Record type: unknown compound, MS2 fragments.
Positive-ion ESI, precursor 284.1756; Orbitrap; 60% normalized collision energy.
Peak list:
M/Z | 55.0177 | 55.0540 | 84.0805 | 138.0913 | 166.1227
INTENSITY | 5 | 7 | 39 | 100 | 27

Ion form [M+H]+; neutral M computed as 284.1756 - 1.0073 = 283.1683.
Neutral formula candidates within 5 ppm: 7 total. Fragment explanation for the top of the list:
C17H21N3O -0.5 ppm, 100%
C7H19F2N9O +0.9 ppm, 100%
C12H21F4N3 +4.1 ppm, 26%
C14H22FN3O2 -4.5 ppm, 100%
Tie-break: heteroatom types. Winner C17H21N3O (-0.5 ppm, RDBE 9); runner-up C7H19F2N9O needs more element kinds.
Peak-by-peak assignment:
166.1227 C10H16NO+, loss of C7H6N2
138.0913 C8H12NO+, loss of C9H10N2
84.0805 C5H10N+, loss of C12H12N2O
55.0540 C4H7+, loss of C13H15N3O
55.0177 C3H3O+, loss of C14H19N3
All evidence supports C17H21N3O with the connectivity n1(CC2CCCN2C(=O)C2CCC2)cnc2ccccc21.
Positional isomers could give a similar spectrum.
